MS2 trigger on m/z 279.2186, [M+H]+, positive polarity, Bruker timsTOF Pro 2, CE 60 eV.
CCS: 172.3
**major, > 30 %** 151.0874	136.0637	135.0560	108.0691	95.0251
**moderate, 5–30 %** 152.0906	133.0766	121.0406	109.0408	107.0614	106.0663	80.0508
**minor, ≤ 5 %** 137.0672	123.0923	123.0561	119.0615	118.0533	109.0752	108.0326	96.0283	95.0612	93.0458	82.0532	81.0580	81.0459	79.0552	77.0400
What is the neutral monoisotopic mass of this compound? 278.2107
Neutral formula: C15H26N4O
Formula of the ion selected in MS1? C15H27N4O+
Exercise: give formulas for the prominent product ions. 151.0874 C8H11N2O+; 136.0637 C7H8N2O+; 135.0560 C7H7N2O+; 133.0766 C8H9N2+; 109.0408 C5H5N2O+; 108.0691 C6H8N2+; 107.0614 C6H7N2+; 95.0251 C4H3N2O+
Structure, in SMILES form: CN(C)C(CNC(=O)c1c[nH]nc1C(C)(C)C)C1CC1
